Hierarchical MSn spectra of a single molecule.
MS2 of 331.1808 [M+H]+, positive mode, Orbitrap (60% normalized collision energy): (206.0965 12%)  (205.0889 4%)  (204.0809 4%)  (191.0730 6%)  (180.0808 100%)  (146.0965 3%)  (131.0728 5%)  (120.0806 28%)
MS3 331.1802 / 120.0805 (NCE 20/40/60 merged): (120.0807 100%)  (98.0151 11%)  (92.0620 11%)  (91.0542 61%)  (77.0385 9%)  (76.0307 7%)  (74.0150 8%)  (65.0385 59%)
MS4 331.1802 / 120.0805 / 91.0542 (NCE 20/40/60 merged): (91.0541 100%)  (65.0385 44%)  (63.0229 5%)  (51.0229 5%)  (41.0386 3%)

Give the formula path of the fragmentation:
C22H23N2O+, minus C14H13NO gives C8H10N+, minus CH3N gives C7H7+
Q: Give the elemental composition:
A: C22H22N2O
Q: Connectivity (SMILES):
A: Cc1ccc(NCC(O)Cn2c3ccccc3c3ccccc32)cc1
